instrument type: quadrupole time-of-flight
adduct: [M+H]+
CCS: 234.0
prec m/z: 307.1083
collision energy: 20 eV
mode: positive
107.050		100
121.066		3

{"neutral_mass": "306.1004", "candidate_formulas": "C11H19F4O3P (+0.7 ppm), C18H14N2O3 (+1.9 ppm), C10H19ClN6OS (-6.3 ppm); 53 CHNOPSFCl formulas within 10 ppm", "formula": "C18H14N2O3", "precursor_ion": "C18H15N2O3+", "fragments": "121.066 C8H9O+; 107.050 C7H7O+", "diagnostic_ions": "107.050 = hydroxybenzyl", "smiles": "Oc1ccc(CCc2nc(-c3cc4ccccc4o3)no2)cc1"}
